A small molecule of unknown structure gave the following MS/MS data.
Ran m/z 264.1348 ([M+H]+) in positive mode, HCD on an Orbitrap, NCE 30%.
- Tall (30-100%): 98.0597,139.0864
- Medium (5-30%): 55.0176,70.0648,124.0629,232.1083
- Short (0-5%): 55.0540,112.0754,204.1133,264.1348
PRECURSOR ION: C13H18N3O3+
NEUTRAL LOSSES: CH4O (methanol) to 232.1083
FORMULA: C13H17N3O3
RDBE: 7
SMILES: COc1ncc(C)cc1NC(=O)C1CCCC(=O)N1
